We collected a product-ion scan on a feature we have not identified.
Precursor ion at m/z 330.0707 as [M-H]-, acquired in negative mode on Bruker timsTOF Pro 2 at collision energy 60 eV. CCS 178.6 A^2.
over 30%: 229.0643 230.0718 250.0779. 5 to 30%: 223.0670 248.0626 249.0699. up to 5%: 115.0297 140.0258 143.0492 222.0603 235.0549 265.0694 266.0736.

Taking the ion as [M-H]-, the neutral mass is 330.0707 + 1.0073 = 331.0780 Da.
We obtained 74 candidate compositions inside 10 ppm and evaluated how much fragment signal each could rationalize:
C13H12F3N3O4 0.0 ppm, 100%
C9H11F2N9OS +1.3 ppm, 100%
C14H16F2NO4P -1.6 ppm, 100%
C16H14FN3O2S -3.3 ppm, 100%
C16H11F2N3O3 +3.4 ppm, 100%
No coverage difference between C16H14FN3O2S and C13H12F3N3O4 was observed; formula = C16H14FN3O2S (-3.3 ppm, RDBE 11).
Proposed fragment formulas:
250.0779 C15H9FN3-, loss of CH4O2S
230.0718 C15H8N3-, loss of CH5FO2S
223.0670 C14H8FN2-, loss of C2H5NO2S
What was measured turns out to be c1cc(S(C)(=O)=O)cc2c(Nc3ccc(F)c(C)c3)ncnc12, i.e. C16H14FN3O2S.
